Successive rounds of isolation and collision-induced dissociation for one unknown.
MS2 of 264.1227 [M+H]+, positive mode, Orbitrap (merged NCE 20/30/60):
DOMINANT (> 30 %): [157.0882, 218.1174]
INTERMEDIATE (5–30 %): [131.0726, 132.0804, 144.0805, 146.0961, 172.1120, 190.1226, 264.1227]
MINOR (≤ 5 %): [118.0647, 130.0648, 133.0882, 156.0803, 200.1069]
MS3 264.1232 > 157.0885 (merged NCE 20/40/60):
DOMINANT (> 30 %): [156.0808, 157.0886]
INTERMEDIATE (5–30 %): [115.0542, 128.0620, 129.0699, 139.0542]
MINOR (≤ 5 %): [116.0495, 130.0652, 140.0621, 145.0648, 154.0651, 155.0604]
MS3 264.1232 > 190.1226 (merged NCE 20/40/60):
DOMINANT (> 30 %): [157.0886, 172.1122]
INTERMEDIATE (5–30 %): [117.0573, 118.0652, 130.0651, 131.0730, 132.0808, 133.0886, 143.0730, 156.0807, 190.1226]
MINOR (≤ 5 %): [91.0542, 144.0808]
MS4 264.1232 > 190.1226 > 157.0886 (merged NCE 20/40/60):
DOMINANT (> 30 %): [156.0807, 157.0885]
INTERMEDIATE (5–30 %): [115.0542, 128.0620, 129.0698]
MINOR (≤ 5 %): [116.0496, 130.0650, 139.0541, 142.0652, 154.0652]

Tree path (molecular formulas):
C14H18NO4+ -(C3H7O4)-> C11H11N+
C14H18NO4+ -(C2H2O3)-> C12H16NO+ -(CH5O)-> C11H11N+
formula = C14H17NO4
smiles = CC(O)(CN1C(=O)C(C)(C)c2ccccc21)C(=O)O
